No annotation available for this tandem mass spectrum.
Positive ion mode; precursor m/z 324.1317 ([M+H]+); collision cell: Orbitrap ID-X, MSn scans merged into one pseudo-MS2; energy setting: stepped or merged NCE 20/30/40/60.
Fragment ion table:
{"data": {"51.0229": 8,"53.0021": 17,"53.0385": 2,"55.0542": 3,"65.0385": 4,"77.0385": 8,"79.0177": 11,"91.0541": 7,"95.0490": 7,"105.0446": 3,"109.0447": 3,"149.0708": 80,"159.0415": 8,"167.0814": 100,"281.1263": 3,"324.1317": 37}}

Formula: C16H16F3N3O
Smiles: O=C(NCc1cccc(C(F)(F)F)c1)c1cc2n(n1)CCCC2
Name: N-{[3-(TRIFLUOROMETHYL)PHENYL]METHYL}-4H,5H,6H,7H-PYRAZOLO[1,5-A]PYRIDINE-2-CARBOXAMIDE
